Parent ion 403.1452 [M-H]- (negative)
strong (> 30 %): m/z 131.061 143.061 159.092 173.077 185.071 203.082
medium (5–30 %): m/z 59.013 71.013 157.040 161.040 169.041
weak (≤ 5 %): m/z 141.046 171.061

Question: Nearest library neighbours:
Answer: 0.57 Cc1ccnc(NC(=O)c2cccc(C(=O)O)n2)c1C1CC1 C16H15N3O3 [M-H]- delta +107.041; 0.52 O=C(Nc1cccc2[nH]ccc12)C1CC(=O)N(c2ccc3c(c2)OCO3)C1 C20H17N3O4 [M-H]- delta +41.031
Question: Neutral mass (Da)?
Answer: 404.1536
Question: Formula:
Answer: C24H21FN2O3
Question: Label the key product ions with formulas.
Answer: 203.082 C11H11N2O2-, 185.071 C11H9N2O-, 173.077 C12H10F-, 159.092 C10H11N2-, 131.061 C8H7N2-
Question: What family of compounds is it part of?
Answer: Benzenoids / Naphthalenes
Question: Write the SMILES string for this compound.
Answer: CC(C(=O)Nc1cc(C#N)ccc1CCCC(=O)O)c1ccc(F)c2ccccc12
Question: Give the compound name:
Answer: ONO-AE3-208
Question: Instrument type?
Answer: Orbitrap ID-X
Question: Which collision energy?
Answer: 45% (normalized)
